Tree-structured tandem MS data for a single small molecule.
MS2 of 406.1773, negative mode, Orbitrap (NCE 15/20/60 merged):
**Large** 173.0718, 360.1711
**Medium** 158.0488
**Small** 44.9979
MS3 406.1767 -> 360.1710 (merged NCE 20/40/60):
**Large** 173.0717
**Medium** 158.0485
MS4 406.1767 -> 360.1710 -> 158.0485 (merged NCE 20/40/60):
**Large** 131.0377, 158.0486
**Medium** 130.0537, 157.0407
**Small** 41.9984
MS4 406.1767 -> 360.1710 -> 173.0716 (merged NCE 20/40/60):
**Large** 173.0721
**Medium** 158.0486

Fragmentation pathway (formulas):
C23H24N3O4- -(CH2O2)-> C22H22N3O2- -(C13H16NO)-> C9H6N2O-
C23H24N3O4- -(CH2O2)-> C22H22N3O2- -(C12H13NO)-> C10H9N2O-
- Adduct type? [M+HCOO]-
- Which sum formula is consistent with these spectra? C22H23N3O2
- Annotation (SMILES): Cn1c(=O)ccc2ccc(NC(=O)NC3(C)CCCc4ccccc43)cc21
